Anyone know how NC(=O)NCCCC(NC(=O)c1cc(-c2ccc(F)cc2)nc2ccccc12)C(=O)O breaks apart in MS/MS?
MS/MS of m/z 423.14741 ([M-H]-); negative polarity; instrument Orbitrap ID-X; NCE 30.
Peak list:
Large (30-100%): 222.07069 336.14941
Medium (5-30%): 41.99794 240.08116 308.15479 380.13925
Small (0-5%): 139.05019 266.06036
